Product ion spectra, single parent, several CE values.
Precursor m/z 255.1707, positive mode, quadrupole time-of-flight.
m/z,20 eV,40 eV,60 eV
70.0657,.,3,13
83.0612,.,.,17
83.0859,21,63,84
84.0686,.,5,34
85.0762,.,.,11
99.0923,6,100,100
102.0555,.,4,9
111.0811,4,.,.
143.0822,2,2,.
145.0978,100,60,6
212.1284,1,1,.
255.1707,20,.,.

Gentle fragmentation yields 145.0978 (C6H13N2O2+) as the main ion, while stronger fragmentation makes 99.0923 (C5H11N2+) the main ion.
1. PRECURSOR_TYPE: [M+H]+
2. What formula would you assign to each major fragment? 145.0978 C6H13N2O2+; 99.0923 C5H11N2+; 85.0762 C4H9N2+; 84.0686 C4H8N2+; 83.0859 C6H11+; 83.0612 C4H7N2+; 70.0657 C4H8N+
3. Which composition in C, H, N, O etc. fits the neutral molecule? C13H22N2O3
4. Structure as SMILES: C1CN(C(=O)C2CCCCC2)CCN1CC(=O)O
